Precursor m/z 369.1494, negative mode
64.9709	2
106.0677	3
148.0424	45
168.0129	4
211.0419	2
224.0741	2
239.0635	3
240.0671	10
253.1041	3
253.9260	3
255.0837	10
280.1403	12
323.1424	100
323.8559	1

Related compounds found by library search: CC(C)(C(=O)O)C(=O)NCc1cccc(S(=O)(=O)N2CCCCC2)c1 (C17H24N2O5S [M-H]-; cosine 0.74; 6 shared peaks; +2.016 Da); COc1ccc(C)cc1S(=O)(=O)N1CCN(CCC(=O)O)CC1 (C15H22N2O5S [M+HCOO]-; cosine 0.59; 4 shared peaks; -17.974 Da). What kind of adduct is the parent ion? [M+HCOO]-. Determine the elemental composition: C16H24N2O3S. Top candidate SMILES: CCCC(=O)NCc1cccc(S(=O)(=O)N2CCCCC2)c1. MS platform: Bruker timsTOF Pro 2. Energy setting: 40 eV. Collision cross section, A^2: 184.4.
